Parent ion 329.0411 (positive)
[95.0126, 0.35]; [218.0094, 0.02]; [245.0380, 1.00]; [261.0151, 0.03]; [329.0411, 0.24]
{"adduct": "[M+H]+", "formula": "C16H12N2O2S2", "precursor_ion": "C16H13N2O2S2+", "fragments": "245.0380 C12H9N2O2S+; 95.0126 C5H3O2+", "rdbe": "12", "smiles": "O=C(c1ccco1)N1N=C(c2cccs2)CC1c1cccs1", "instrument": "Orbitrap ID-X", "collision_energy": "15% (normalized)"}
